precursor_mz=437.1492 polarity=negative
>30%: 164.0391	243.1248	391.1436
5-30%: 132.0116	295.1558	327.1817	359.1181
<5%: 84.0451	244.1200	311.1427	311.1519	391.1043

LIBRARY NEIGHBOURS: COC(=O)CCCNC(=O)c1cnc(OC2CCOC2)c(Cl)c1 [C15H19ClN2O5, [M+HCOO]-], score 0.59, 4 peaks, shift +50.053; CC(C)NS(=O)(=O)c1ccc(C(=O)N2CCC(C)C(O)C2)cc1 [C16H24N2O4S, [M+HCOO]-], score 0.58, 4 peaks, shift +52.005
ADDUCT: [M+HCOO]-
FORMULA: C18H24N4O4S
NEUTRAL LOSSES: CH2O2 (formic acid from the adduct) to 391.1436
GROUPS: sulfone, methoxy, urea, benzene ring, pyrazole
SMILES: COC1CS(=O)(=O)CC1NC(=O)Nc1cnn(-c2ccccc2)c1C(C)C
INSTRUMENT: Bruker timsTOF Pro 2
COLLISION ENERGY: 20 eV
CCS: 207.9
